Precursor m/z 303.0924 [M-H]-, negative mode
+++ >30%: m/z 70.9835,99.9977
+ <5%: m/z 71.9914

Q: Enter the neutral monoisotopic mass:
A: 304.0994
Q: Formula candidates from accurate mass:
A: C14H16N4O2S (+0.9 ppm), C10H19ClF2N2O4 (-1.5 ppm), C11H14F2N4O4 (+4.5 ppm); 51 CHNOPSFCl formulas within 10 ppm
Q: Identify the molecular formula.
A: C14H16N4O2S
Q: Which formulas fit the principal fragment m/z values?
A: 99.9977 C2H2N3S-
Q: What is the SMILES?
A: COc1ccc(C(NC(=O)Nc2cnns2)C2CC2)cc1
Q: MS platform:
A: Bruker timsTOF Pro 2
Q: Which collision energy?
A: 20/40/60 eV combined
Q: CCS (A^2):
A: 175.4
